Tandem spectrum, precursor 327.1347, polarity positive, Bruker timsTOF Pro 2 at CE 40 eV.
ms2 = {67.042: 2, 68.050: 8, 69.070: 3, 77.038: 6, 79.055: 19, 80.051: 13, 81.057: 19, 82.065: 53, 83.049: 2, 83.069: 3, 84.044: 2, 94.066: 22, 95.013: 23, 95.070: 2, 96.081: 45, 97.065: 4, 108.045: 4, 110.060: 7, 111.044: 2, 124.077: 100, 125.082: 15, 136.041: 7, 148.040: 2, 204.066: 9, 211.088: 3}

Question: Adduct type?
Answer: [M+H]+
Question: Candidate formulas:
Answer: C12H24Cl2N4O2 (-0.6 ppm), C18H18N2O4 (+2.4 ppm), C11H15FN8O3 (+7.1 ppm); 56 CHNOPSFCl formulas within 10 ppm
Question: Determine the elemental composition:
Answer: C18H18N2O4
Question: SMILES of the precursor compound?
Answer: CC(C)c1cnc(COc2cccc(NC(=O)c3ccco3)c2)o1
